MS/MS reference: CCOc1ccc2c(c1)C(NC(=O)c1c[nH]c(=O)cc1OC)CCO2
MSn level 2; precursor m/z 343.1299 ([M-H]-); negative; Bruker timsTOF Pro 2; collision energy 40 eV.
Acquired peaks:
Strong (30-100%): 124.040 / 135.032 | Medium (5-30%): 109.018 / 134.025 / 136.004 / 137.012 / 150.019 / 164.072
CCS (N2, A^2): 188.8
